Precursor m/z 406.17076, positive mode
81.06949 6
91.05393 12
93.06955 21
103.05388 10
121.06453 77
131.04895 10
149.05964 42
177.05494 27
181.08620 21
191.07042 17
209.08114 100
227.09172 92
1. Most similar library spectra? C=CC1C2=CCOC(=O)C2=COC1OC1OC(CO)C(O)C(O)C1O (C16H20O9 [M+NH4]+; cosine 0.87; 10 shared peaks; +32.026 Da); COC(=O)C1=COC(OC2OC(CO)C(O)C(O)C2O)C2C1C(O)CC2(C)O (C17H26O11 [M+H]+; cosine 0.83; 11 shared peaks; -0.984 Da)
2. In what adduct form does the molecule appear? [M+NH4]+
3. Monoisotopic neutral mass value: 388.1369
4. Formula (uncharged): C17H24O10
5. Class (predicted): Prenol lipids / Terpene glycosides
6. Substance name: Geniposide
7. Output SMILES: C1(O)C(O)C(CO)OC(OC2OC=C(C(=O)OC)C3CC=C(CO)C23)C1O
8. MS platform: Orbitrap ID-X
9. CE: NCE 15/20/60 merged
